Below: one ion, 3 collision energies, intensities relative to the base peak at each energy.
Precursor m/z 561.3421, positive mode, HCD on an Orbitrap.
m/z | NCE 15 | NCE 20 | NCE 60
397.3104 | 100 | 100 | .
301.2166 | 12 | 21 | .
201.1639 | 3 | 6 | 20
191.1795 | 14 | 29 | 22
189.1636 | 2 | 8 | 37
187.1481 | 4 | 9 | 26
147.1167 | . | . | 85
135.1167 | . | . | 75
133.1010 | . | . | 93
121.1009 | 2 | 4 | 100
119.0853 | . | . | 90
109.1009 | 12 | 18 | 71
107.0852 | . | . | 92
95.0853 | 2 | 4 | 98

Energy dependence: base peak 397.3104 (C27H41O2+) at low CE -> 121.1009 (C9H13+) at high CE.
ADDUCT	[M+H]+
FORMULA	C32H48O8
NP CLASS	Terpenoids / Triterpenoids / Dammarane and Protostane triterpenoids
SMILES	CC(=O)OC1CC2C3(C)CCC(OC(=O)CC(=O)O)C(C)(C)C3CCC2(C)C2(C)CCC(C3(C)CCC(=O)O3)C12
REPORTED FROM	Betula pendula
